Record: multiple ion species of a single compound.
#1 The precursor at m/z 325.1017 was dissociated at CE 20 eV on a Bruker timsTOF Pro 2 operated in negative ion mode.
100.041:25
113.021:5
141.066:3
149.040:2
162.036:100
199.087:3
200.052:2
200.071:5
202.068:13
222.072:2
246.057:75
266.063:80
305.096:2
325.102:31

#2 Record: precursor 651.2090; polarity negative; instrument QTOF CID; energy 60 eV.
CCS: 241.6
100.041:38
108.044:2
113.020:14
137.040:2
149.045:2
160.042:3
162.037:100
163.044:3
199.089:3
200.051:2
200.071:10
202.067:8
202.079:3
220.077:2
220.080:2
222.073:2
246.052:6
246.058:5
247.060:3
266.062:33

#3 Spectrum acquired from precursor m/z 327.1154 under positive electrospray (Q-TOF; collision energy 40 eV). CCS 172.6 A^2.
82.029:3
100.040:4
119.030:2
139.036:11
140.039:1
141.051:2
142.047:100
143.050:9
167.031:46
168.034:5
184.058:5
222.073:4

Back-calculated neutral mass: 326.1090 from 325.1017 as [M-H]-; 326.1081 from 651.2090 as [2M-H]-; 326.1081 from 327.1154 as [M+H]+.
- What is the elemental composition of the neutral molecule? C15H16F2N2O4
- Assign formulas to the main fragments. from the [M+H]+ precursor, 222.073 C12H10F2NO+, 184.058 C9H8F2NO+, 167.031 C9H5F2O+, 142.047 C7H6F2N+, 139.036 C8H5F2+
- Top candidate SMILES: CC(=O)NC(CC(=O)NC1(C(=O)O)CC1)c1c(F)cccc1F
